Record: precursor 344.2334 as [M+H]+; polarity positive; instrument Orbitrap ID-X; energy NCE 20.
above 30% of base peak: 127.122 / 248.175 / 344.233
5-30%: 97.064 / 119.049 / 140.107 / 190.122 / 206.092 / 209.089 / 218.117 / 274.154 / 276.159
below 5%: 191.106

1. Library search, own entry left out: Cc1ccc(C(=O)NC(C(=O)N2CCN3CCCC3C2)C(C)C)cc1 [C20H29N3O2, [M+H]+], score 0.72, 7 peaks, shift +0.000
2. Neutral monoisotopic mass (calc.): 343.2260
3. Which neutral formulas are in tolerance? C12H31ClFN7O (-0.4 ppm), C20H29N3O2 (+0.4 ppm), C13H29N9S (-1.6 ppm), C10H27F2N9O2 (+1.6 ppm); 14 CHNOPSFCl formulas within 5 ppm
4. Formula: C20H29N3O2
5. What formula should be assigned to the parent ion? C20H30N3O2+
6. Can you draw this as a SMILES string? CC1(C)CC1C(=O)N1CCC(c2nccc(C3CCOCC3)n2)CC1
